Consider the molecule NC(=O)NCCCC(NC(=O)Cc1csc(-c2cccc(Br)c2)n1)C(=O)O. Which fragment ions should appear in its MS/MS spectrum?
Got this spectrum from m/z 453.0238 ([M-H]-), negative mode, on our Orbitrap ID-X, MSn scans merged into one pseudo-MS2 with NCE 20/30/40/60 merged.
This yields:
41.9982 ... 2 [CNO-], 78.9181 ... 2 [Br-], 131.0819 ... 100 [C5H11N2O2-], 174.0871 ... 24 [C6H12N3O3-], 410.0157 ... 8 [C16H17BrN3O3S-]
